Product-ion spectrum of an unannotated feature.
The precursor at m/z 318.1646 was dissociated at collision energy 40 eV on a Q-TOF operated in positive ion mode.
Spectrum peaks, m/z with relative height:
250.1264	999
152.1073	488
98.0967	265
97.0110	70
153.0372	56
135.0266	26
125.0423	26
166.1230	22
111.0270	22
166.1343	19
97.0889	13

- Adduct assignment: [M+H]+
- Determine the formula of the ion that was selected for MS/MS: C17H24N3OS+
- Exercise: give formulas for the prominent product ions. 250.1264 C14H20NOS+; 153.0372 C8H9OS+; 152.1073 C9H14NO+; 98.0967 C6H12N+; 97.0110 C5H5S+
- Annotation, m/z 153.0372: C8H9OS+
- What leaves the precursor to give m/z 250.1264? C3H4N2
- Formula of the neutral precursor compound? C17H23N3OS
- Present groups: amide, piperidine, thiophene, pyrazole
- Best-matching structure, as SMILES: O=C(CCCc1cccs1)N1CCCCC1Cn1cccn1
